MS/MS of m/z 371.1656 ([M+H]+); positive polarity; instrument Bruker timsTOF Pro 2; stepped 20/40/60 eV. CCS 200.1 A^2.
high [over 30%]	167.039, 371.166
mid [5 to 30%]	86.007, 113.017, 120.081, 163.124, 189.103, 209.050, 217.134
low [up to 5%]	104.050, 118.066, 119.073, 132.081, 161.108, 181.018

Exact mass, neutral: 370.1576. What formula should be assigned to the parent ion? C18H23N6OS+. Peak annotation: 217.134 C13H17N2O+, 209.050 C8H9N4OS+, 167.039 C6H7N4S+. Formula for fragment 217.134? C13H17N2O+. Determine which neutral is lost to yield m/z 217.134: C5H6N4S. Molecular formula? C18H22N6OS. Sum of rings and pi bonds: 11. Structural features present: amide, aniline nitrogen, benzene ring, piperazine, imidazole. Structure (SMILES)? c1ccccc1N1CCN(C(=O)CCNc2nn3cc(C)nc3s2)CC1.
